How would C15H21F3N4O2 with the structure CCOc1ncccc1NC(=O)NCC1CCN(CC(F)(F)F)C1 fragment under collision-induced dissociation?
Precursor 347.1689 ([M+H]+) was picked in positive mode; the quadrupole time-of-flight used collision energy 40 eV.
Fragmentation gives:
peak_list <- data.frame(mz_array = c(166.084, 164.069, 111.056, 137.035, 209.090, 139.087, 93.045, 183.111, 138.053, 112.037, 110.022, 110.048, 109.040, 119.024),
  intensity_array = c(1.00, 0.85, 0.82, 0.75, 0.43, 0.19, 0.17, 0.11, 0.09, 0.08, 0.06, 0.05, 0.03, 0.03),
  assignment = c("C7H11F3N+", "C7H9F3N+", "C5H7N2O+", "C6H5N2O2+", "C8H12F3N2O+", "C7H11N2O+", "C5H5N2+", "C7H14F3N2+", "C5H7F3N+", "C3H5F3N+", "C3H3F3N+", "C5H6N2O+", "C5H5N2O+", "C6H3N2O+"))
